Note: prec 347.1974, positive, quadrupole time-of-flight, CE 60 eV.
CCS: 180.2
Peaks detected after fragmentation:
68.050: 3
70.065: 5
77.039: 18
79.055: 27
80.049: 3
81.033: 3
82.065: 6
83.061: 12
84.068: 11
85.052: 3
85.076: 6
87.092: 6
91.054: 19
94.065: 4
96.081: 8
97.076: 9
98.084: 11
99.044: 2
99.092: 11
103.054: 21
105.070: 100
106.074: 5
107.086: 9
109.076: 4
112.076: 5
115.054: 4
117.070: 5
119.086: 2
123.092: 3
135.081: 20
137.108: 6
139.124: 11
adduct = [M+H]+
formula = C19H26N2O4
smiles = Cc1cc(C)cc(OCC(=O)N2CCN(C(C(=O)O)C3CC3)CC2)c1
